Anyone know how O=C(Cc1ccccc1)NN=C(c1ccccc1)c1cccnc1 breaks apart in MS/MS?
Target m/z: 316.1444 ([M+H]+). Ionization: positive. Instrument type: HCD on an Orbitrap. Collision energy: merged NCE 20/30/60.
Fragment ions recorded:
78.034  3 C5H4N+; 80.049  4 C5H6N+; 91.054  46 C7H7+; 95.049  4; 95.060  4; 96.044  6; 104.049  8 C7H6N+; 119.060  2 C7H7N2+; 152.062  4; 154.065  2; 155.060  2; 181.076  29 C12H9N2+; 198.102  100 C12H12N3+; 316.144  53 C20H18N3O+
